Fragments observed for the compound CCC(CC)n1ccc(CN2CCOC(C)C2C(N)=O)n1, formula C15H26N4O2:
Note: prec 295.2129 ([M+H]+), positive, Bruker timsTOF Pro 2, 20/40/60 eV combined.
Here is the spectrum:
msms = [(81.045, 79, "C4H5N2+"), (95.061, 3, "C5H7N2+"), (109.077, 4, "C6H9N2+"), (151.124, 100, "C9H15N2+"), (250.192, 14, "C14H24N3O+"), (295.214, 14, "C15H27N4O2+")]
